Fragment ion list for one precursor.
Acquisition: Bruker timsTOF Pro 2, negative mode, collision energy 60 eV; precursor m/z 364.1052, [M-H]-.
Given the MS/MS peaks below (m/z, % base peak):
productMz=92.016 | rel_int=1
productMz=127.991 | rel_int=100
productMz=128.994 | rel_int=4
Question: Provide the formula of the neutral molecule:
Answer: C15H19ClF3N3O2
Question: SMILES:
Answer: CCOc1ncc(C(=O)NC2CCCN(CC(F)(F)F)C2)cc1Cl
